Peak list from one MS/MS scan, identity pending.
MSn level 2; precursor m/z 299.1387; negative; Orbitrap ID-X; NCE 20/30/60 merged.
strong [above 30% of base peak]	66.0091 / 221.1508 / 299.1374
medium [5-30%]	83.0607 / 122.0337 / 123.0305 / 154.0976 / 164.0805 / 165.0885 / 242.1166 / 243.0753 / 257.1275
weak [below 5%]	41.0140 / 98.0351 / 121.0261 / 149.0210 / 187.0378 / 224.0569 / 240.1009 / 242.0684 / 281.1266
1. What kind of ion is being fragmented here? [M-H]-
2. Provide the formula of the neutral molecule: C12H21ClN6O
3. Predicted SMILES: Clc1nc(NC(C)C)nc(N(CCCC)NC(C)=O)n1
4. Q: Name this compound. Acetic acid N'-butyl-N'-(4-chloro-6-isopropylamino-[1,3,5]triazin-2-yl)-hydrazide
